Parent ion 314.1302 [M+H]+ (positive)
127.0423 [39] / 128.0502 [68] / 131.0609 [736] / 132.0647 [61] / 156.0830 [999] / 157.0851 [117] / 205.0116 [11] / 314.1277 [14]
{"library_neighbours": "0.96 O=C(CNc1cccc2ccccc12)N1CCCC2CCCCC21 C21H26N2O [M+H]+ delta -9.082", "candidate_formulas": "C17H16FN3O2 (+0.9 ppm), C10H16FN9S (-1.3 ppm), C12H17ClFN7 (+3.6 ppm), C13H25Cl2NO3 (+5.7 ppm), C11H18F3N3O4 (-6.4 ppm); 35 CHNOPSFCl formulas within 10 ppm", "formula": "C17H16FN3O2", "precursor_ion": "C17H17FN3O2+", "fragments": "156.0830 C8H11FNO+, 131.0609 C8H7N2+, 128.0502 C6H7FNO+, 127.0423 C6H6FNO+", "smiles": "C(#N)c1ccc(NCC(=O)Nc2ccc(F)cc2OCC)cc1", "name": "2-[(4-cyanophenyl)amino]-N-(2-ethoxy-4-fluorophenyl)acetamide", "instrument": "Bruker timsTOF Pro 2", "collision_energy": "20 eV", "ccs": "179.1"}
